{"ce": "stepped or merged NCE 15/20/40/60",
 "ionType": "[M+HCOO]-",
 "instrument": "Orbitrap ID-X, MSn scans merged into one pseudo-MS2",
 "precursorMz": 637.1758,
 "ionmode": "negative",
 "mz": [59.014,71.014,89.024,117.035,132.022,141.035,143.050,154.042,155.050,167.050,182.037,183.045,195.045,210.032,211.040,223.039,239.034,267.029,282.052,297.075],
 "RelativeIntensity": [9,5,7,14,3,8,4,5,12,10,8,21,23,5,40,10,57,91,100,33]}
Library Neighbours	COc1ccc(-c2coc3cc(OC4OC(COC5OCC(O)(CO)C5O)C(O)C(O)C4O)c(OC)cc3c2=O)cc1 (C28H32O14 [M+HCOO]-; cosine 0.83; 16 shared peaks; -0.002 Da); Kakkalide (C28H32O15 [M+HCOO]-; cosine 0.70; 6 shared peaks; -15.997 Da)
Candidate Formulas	C28H37ClF3O4PS (-2.5 ppm), C28H32O14 (-2.7 ppm), C21H40ClF3O9S2 (+3.6 ppm), C20H40Cl2F2N2O9S (-4.0 ppm); 415 CHNOPSFCl formulas within 5 ppm
Formula	C28H32O14
Np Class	Shikimates and Phenylpropanoids > Isoflavonoids > Isoflavones
Smiles	COc1ccc(-c2coc3c(OC)c(OC4OC(COC5OCC(O)(CO)C5O)C(O)C(O)C4O)ccc3c2=O)cc1
